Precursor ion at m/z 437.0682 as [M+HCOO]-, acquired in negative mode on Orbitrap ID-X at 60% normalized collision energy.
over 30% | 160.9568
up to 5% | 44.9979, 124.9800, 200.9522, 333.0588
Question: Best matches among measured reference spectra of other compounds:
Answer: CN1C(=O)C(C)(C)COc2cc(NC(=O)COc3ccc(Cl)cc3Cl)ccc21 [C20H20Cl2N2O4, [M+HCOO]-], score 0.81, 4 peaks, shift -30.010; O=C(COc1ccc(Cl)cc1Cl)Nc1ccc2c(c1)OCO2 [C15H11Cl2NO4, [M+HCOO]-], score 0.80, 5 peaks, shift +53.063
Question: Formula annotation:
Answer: C19H18Cl2N2O3
Question: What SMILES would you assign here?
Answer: O=C(COc1ccc(Cl)cc1Cl)Nc1cccc(N2CCCCC2=O)c1
